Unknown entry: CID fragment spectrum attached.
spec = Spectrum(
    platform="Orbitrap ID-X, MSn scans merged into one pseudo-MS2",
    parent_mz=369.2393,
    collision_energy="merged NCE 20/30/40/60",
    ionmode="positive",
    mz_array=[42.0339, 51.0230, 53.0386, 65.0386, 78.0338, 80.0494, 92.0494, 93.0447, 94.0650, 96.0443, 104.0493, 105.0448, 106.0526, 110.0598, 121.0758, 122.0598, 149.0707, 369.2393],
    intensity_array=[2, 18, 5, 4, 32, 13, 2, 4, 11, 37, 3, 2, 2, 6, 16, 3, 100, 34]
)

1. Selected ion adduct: [M+H]+
2. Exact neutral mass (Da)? 368.2325
3. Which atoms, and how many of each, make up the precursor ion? C20H29N6O+
4. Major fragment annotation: 149.0707 C8H9N2O+, 121.0758 C7H9N2+, 96.0443 C5H6NO+, 78.0338 C5H4N+, 51.0230 C4H3+
5. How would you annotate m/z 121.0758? C7H9N2+
6. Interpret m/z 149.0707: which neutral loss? C12H20N4
7. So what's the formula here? C20H28N6O
8. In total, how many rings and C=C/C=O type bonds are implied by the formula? 10
9. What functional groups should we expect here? amide; pyridine; piperazine; pyrimidine
10. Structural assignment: Cc1cc(N2CCN(C(=O)c3cccnc3N(C)C)CC2)nc(C(C)C)n1
